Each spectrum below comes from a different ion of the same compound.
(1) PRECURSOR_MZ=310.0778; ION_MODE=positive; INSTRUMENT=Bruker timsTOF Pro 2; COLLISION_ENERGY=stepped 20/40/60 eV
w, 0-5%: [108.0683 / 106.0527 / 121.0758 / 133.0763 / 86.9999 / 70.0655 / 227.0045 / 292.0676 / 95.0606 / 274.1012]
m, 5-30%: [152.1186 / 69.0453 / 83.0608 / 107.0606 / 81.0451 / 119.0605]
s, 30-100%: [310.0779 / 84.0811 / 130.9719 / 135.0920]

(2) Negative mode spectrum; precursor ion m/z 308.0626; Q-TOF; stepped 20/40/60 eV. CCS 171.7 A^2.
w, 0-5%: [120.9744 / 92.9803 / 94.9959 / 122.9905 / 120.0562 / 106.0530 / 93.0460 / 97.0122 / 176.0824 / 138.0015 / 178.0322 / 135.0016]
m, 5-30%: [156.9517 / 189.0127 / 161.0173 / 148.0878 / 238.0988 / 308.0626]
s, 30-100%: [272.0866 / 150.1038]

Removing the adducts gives 309.0705 from 310.0778 as [M+H]+; 309.0699 from 308.0626 as [M-H]-.
FORMULA	C14H16ClN3OS
FRAGMENTS	from the [M+H]+ precursor, 152.1186 C8H14N3+, 135.0920 C8H11N2+, 130.9719 C5H4ClS+, 84.0811 C5H10N+, 69.0453 C3H5N2+
SMILES	O=C(Cc1ccc(Cl)s1)N1CCCCC1c1ncc[nH]1
